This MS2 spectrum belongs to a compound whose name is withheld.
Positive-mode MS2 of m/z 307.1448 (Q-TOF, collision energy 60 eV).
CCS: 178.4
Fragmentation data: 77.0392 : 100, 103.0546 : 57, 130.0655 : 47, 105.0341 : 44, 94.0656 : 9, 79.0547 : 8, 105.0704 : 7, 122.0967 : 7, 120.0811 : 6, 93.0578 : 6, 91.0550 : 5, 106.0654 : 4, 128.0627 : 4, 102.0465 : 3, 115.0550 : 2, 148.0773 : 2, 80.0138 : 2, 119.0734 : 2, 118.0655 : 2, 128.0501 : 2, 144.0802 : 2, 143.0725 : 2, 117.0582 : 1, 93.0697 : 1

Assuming [M+H]+, subtracting the adduct gives 307.1448 - 1.0073 = 306.1375 Da for the neutral.
32 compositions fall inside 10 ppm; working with C19H18N2O2 (+2.3 ppm; RDBE 12).
With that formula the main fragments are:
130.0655 C9H8N+, loss of C10H11NO2
105.0704 C8H9+, loss of C11H10N2O2
105.0341 C7H5O+, loss of C12H14N2O
103.0546 C8H7+, loss of C11H12N2O2
94.0656 C6H8N+, loss of C13H11NO2
79.0547 C6H7+, loss of C13H12N2O2
77.0392 C6H5+, loss of C13H14N2O2; phenyl
Bond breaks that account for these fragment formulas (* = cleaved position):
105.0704 *c1ccccc1CC
103.0546 *c1ccccc1CC
94.0656 *Nc1ccccc1*
79.0547 *c1ccccc1
Structure: c1cccc(NC(=O)Cc2cc(-c3ccccc3)on2)c1CC (C19H18N2O2).
